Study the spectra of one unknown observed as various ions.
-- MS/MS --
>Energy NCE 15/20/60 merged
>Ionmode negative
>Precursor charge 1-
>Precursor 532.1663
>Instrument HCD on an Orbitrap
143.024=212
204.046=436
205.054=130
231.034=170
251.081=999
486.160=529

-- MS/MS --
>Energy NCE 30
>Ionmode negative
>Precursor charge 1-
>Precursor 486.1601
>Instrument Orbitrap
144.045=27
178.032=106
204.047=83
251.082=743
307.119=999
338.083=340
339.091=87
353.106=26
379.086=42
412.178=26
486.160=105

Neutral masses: 487.1681 from 532.1663 as [M+HCOO]-; 487.1674 from 486.1601 as [M-H]-.
FORMULA: C26H25N5O3S
FRAGMENTS: from the [M+HCOO]- precursor, 486.160 C26H24N5O3S-
SMILES: COc1ccccc1C(=O)Nc1ccc(-c2nnc(SCC(=O)Nc3ccc(C)cc3)n2C)cc1
